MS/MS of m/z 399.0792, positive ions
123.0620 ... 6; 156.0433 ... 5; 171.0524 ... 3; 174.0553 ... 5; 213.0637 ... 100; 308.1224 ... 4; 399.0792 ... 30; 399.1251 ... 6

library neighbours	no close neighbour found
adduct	[M+Na]+
formula	C18H17FN2O4S
name	5-{[1-(2-fluorophenyl)ethanesulfonyl]methyl}-3-(4-methoxyphenyl)-1,2,4-oxadiazole
smiles	COc1ccc(-c2noc(CS(=O)(=O)C(C)c3ccccc3F)n2)cc1
instrument	Bruker timsTOF Pro 2
collision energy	20 eV
ccs	190.8
